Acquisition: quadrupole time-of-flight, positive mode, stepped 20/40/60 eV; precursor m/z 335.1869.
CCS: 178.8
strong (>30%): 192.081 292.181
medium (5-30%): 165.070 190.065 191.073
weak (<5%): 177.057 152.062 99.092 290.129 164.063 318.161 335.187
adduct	[M+H]+
formula	C20H22N4O
smiles	N#Cc1ccccc1-c1ccc(CN2CCCN(C(N)=O)CC2)cc1
name	4-({2'-cyano-[1,1'-biphenyl]-4-yl}methyl)-1,4-diazepane-1-carboxamide
